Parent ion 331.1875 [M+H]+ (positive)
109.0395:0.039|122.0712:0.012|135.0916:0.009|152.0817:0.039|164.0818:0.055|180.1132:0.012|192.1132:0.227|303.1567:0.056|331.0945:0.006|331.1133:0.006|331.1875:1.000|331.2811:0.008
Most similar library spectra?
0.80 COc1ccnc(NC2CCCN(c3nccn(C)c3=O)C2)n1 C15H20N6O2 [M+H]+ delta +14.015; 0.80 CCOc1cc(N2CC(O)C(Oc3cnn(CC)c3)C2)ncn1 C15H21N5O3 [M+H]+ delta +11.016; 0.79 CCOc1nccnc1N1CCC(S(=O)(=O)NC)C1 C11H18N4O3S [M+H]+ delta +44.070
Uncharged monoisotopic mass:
330.1804
Neutral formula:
C16H22N6O2
Which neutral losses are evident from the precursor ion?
C2H4 (ethylene) to 303.1567
Total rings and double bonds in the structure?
9
Molecular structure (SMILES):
CCOc1nccnc1N1CCC(N(C)C(=O)c2ccnn2C)C1
Annotated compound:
N~5~-[1-(3-ETHOXY-2-PYRAZINYL)TETRAHYDRO-1H-PYRROL-3-YL]-N~5~,1-DIMETHYL-1H-PYRAZOLE-5-CARBOXAMIDE
Which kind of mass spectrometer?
Orbitrap ID-X
Energy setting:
NCE 20
